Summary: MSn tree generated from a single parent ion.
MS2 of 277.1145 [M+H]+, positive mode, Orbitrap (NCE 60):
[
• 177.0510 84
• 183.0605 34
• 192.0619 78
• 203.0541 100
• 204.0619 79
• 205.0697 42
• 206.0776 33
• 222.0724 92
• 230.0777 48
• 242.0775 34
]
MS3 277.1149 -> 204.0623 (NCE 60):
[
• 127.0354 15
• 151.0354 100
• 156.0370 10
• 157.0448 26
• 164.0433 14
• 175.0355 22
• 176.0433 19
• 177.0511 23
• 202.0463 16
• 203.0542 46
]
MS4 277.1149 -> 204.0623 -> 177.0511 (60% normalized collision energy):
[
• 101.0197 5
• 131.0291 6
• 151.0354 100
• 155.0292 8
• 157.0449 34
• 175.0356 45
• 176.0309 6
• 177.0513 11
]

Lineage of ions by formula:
C15H15F2N2O+ -(C3H7NO)-> C12H8F2N+ -(CHN)-> C11H7F2+
{"formula": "C15H14F2N2O", "name": "rac-(2R,3S)-2-[5-(3,5-difluorophenyl)pyridin-3-yl]oxolan-3-amine", "smiles": "NC1CCOC1c1cncc(-c2cc(F)cc(F)c2)c1"}
